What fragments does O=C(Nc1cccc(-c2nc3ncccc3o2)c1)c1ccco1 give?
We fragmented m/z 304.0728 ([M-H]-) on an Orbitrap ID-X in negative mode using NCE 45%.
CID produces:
msms = [(41.0028,10),(41.9980,26),(49.0078,11),(67.0184,100),(143.0247,26),(211.0515,22),(236.0466,83),(304.0739,9)]
